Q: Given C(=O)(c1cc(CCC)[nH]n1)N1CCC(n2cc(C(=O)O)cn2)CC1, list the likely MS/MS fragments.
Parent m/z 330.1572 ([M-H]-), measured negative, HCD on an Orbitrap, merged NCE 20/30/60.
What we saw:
41.9981 5 CNO-
44.9977 9 CHO2-
67.0296 100 C3H3N2-
111.0195 12 C4H3N2O2-
218.1293 25 C12H16N3O-
286.1669 36 C15H20N5O-
330.1567 33 C16H20N5O3-
